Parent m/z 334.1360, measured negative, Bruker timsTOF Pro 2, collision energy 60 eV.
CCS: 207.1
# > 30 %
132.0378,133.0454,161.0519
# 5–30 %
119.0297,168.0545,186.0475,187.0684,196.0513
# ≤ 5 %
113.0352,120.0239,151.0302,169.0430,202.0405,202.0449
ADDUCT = [M-H]-
FORMULA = C20H18FN3O
SMILES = C1(NC(=O)c2c[nH]nc2-c2ccc(F)cc2)CC1Cc1ccccc1
